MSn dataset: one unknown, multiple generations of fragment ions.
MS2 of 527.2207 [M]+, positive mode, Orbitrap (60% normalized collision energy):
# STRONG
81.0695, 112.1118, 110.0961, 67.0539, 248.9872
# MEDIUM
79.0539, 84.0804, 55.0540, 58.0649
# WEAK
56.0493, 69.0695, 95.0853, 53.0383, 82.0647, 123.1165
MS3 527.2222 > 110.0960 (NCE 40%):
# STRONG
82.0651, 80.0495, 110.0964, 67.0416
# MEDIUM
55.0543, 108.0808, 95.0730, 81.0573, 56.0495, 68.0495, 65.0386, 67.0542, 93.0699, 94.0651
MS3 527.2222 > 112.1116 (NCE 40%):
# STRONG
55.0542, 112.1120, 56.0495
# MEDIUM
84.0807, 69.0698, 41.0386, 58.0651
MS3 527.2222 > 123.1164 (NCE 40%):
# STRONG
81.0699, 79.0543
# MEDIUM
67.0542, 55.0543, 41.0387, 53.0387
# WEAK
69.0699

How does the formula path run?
C30H37Cl2N2O2+ -(C23H25Cl2NO2)-> C7H12N+
C30H37Cl2N2O2+ -(C23H23Cl2NO2)-> C7H14N+
C30H37Cl2N2O2+ -(C21H22Cl2N2O2)-> C9H15+
formula: C30H37Cl2N2O2+
class: Benzopyrans / 1-benzopyrans
smiles: CC[N+]1(CC2=CCCCCCC2)CCC(NC(=O)C2c3cc(Cl)ccc3Oc3ccc(Cl)cc32)CC1
